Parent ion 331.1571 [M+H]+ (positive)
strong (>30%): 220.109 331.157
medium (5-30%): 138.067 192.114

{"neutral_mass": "330.1492", "candidate_formulas": "C17H19FN4O2 (+1.9 ppm), C14H23FN4O2S (-8.3 ppm), C12H17F3N8 (-9.1 ppm), C15H18F4N4 (+9.3 ppm); 50 CHNOPSFCl formulas within 10 ppm", "formula": "C17H19FN4O2", "smiles": "COc1nccnc1N1CCC(C(=O)Nc2cccc(F)c2)CC1", "instrument": "Bruker timsTOF Pro 2", "collision_energy": "20 eV", "ccs": "176.1"}
